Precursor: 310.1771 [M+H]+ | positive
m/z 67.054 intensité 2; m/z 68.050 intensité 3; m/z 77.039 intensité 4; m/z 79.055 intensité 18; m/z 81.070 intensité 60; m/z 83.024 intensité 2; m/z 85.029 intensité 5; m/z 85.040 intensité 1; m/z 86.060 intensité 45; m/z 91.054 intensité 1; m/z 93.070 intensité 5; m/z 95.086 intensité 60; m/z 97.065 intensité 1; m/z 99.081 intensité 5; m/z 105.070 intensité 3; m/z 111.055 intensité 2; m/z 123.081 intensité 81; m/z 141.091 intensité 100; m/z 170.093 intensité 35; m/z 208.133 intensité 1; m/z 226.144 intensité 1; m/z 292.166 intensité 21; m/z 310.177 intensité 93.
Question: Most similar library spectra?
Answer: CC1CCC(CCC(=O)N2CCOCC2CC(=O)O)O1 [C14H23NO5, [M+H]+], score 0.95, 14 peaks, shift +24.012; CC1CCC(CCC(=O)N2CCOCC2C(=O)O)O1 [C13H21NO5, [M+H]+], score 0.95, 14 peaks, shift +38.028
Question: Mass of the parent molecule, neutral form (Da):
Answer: 309.1689
Question: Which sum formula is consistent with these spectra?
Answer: C15H23N3O4
Question: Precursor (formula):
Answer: C15H24N3O4+
Question: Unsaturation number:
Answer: 6
Question: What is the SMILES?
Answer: Cc1noc(C2CC(O)CN2C(=O)CCC2CCC(C)O2)n1
Question: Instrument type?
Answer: Bruker timsTOF Pro 2
Question: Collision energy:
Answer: 20/40/60 eV combined
Question: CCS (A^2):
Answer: 173.1
